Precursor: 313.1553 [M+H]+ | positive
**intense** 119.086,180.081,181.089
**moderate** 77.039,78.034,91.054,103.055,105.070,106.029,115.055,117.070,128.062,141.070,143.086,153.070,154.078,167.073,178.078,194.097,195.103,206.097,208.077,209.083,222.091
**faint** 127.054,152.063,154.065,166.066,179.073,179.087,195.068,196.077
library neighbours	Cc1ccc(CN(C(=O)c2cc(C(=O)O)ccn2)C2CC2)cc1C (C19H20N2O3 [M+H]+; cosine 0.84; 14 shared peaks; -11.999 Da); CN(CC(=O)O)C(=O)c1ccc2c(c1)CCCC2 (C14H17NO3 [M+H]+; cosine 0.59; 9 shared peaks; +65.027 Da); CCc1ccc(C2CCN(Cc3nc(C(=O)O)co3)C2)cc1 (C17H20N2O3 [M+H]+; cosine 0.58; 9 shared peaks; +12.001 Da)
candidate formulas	C18H20N2O3 (+2.0 ppm), C13H21ClN6O (+4.8 ppm), C13H18F2N6O (-9.6 ppm); 37 CHNOPSFCl formulas within 10 ppm
formula	C18H20N2O3
groups	ester, amide, methoxy, benzene ring, pyridine
smiles	C(=O)(OC)c1cc(C(=O)NCC(C)c2cccc(C)c2)ccn1
name	methyl 4-{[2-(3-methylphenyl)propyl]carbamoyl}pyridine-2-carboxylate
instrument	Bruker timsTOF Pro 2
collision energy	60 eV
ccs	178.0
